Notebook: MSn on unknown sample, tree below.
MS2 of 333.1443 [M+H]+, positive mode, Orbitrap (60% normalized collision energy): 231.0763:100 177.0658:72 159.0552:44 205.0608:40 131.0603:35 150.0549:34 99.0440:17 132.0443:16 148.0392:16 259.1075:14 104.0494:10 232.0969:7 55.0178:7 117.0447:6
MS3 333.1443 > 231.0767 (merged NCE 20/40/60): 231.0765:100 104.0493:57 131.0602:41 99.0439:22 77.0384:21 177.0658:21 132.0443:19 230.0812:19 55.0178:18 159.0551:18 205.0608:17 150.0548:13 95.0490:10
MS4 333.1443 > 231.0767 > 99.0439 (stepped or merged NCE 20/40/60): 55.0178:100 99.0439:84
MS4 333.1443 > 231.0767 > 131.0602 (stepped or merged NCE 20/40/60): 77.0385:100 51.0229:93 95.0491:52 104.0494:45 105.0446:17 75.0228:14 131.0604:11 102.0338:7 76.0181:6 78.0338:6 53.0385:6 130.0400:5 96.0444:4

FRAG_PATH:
C17H21N2O5+ -(C5H10O2)-> C12H11N2O3+ -(C7H4N2O)-> C5H7O2+
C17H21N2O5+ -(C5H10O2)-> C12H11N2O3+ -(C4H4O3)-> C8H7N2+
Deduce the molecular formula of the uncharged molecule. C17H20N2O5. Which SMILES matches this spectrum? CCOC(=O)C(CC)c1cc2n(c(=O)c1C#N)CCC21OCCO1.
